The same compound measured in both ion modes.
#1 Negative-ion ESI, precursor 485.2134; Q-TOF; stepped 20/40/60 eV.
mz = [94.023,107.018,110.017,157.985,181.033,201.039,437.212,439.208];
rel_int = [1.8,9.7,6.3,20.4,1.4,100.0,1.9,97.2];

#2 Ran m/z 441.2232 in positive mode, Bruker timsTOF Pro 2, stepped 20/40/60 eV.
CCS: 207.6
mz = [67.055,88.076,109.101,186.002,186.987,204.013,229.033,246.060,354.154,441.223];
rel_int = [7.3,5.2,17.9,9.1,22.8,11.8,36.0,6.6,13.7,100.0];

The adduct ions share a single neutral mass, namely 440.2152 from 485.2134 as [M+HCOO]-, 440.2159 from 441.2232 as [M+H]+.
1. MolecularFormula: C22H33FN2O4S
2. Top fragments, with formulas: from the [M+HCOO]- precursor, 439.208 C22H32FN2O4S-; 201.039 C9H10FO2S-; 157.985 C6H3FO2S-; 107.018 C3H7O2S-
3. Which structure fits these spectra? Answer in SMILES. CC(C)S(=O)(=O)c1ccc(F)c(C(=O)NCC2(CN3CCOCC3)CCCCC2)c1
4. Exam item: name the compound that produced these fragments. 2-fluoro-N-({1-[(morpholin-4-yl)methyl]cyclohexyl}methyl)-5-(propane-2-sulfonyl)benzamide
